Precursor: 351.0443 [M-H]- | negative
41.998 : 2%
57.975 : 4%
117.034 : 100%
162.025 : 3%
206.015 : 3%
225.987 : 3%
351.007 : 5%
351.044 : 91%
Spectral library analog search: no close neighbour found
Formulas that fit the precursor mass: C18H12N2O4S (-0.6 ppm), C11H7ClF2N10 (+1.1 ppm), C12H17ClF4O3S (-2.1 ppm), C11H9FN8O3S (+3.8 ppm), C17H15F2O2PS (+4.9 ppm); 73 CHNOPSFCl formulas within 5 ppm
Which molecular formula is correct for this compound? C18H12N2O4S
Formula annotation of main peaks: 117.034 C8H5O-
Sum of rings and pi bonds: 14
Propose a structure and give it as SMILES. COC(=O)c1ccc2nc(NC(=O)c3cc4ccccc4o3)sc2c1
MS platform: Orbitrap ID-X
CE: stepped or merged NCE 20/45/60
